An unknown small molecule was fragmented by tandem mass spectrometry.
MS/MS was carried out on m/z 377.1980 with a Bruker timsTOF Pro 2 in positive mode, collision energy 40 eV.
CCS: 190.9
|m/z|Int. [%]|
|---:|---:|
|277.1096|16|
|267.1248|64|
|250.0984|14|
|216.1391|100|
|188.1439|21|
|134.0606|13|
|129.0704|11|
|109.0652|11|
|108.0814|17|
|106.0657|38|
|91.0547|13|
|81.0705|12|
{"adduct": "[M+H]+", "formula": "C22H24N4O2", "smiles": "O=C(Nc1cccc(CNc2cc(=O)n3ccccc3n2)c1)C1CCCCC1"}
